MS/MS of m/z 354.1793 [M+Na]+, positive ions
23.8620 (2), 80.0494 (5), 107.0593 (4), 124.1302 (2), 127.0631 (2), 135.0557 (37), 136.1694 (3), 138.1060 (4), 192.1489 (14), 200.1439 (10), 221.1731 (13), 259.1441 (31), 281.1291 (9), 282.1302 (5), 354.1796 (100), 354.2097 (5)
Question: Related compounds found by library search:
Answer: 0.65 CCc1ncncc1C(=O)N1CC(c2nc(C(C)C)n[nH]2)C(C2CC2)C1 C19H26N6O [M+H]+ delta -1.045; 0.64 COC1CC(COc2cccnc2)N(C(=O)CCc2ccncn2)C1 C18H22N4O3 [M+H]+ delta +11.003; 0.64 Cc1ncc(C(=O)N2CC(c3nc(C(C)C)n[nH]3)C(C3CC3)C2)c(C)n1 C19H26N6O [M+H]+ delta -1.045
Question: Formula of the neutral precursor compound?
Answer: C18H25N3O3
Question: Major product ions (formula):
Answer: 281.1291 C17H17N2O2+, 259.1441 C15H19N2O2+, 135.0557 C7H7N2O+, 107.0593 C6H7N2+, 80.0494 C5H6N+
Question: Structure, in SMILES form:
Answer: C1(O)(CC(=O)NC)CCCN(C(=O)c2ccc(C)nc2C2CC2)C1
Question: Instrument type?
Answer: Bruker timsTOF Pro 2
Question: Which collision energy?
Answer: 40 eV
Question: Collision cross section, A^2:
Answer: 187.0
